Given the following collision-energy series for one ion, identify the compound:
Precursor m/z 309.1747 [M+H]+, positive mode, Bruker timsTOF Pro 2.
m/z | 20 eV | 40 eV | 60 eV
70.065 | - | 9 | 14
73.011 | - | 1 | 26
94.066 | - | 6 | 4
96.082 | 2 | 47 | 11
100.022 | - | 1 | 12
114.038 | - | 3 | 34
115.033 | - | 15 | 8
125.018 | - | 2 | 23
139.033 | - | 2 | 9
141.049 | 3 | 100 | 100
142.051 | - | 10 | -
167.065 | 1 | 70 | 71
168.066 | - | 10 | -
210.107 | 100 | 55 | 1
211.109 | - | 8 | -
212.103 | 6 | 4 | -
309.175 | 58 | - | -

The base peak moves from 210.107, C10H16N3S+, at the lowest energy to 141.049, C6H9N2S+, at the highest.
1. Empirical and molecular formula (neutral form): C15H24N4OS
2. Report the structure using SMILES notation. Cc1csc(N2CCN(C(C)C(=O)N3CCCC3)CC2)n1
